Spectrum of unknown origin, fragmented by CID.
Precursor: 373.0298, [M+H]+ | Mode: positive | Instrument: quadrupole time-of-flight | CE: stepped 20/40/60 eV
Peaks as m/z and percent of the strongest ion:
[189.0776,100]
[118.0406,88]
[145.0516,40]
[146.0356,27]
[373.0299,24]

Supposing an [M+H]+ ion, M works out to 373.0298 - 1.0073 = 372.0225 Da.
The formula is C16H13BrN4O2 (+0.9 ppm, RDBE 12).
How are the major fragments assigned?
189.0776 C9H9N4O+, loss of C7H5BrO
146.0356 C7H4N3O+, loss of C9H10BrNO
145.0516 C7H5N4+, loss of C9H9BrO2
118.0406 C6H4N3+, loss of C10H10BrNO2
Observed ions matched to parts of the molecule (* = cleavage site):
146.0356 *C(=O)c1ccc2nc[nH]c2n1
118.0406 *c1ccc2nc[nH]c2n1
The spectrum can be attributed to 7-bromo-4-{3H-imidazo[4,5-b]pyridine-5-carbonyl}-2,3,4,5-tetrahydro-1,4-benzoxazepine, C16H13BrN4O2, O=C(c1ccc2nc[nH]c2n1)N1CCOc2ccc(Br)cc2C1.
Some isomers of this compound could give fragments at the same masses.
